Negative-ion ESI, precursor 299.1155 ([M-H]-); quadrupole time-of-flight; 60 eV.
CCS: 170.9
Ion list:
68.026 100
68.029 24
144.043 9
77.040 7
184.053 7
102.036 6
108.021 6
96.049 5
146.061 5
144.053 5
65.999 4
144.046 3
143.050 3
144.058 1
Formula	C15H16N4O3
Smiles	C1CC(Cn2cncn2)N(C(=O)c2cccc(C(=O)O)c2)C1
